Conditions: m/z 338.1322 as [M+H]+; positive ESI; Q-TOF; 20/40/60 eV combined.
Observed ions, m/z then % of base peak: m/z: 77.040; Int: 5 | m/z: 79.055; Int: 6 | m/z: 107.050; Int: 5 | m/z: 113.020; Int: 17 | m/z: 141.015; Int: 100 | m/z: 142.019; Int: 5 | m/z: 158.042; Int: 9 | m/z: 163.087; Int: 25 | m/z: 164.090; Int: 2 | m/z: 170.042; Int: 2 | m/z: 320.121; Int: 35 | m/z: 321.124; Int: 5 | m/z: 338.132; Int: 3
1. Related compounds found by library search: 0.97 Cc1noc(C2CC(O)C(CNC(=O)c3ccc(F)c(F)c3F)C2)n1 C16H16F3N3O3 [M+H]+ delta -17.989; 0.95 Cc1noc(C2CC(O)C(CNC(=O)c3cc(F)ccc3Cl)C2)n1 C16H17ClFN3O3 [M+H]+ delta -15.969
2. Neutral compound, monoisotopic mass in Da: 337.1238
3. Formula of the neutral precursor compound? C16H17F2N3O3
4. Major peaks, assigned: 320.121 C16H16F2N3O2+, 158.042 C7H6F2NO+, 141.015 C7H3F2O+, 113.020 C6H3F2+
5. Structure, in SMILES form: Cc1noc(C2CC(O)C(CNC(=O)c3ccc(F)cc3F)C2)n1
6. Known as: 2,4-difluoro-N-{[(1R,2R,4S)-2-hydroxy-4-(3-methyl-1,2,4-oxadiazol-5-yl)cyclopentyl]methyl}benzamide
